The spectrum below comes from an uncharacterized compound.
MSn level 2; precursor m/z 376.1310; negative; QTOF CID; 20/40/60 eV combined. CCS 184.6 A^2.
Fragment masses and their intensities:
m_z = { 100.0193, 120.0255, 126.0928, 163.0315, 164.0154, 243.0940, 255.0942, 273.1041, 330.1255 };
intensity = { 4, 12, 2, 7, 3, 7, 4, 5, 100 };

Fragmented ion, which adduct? [M+HCOO]-
What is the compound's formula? C17H18FN3O3
Please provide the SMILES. CNC(=O)C12CCOCC1CN(C(=O)c1ccc(F)c(C#N)c1)C2
Which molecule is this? (3aR,7aR)-2-(3-cyano-4-fluorobenzoyl)-N-methyl-octahydropyrano[3,4-c]pyrrole-7a-carboxamide
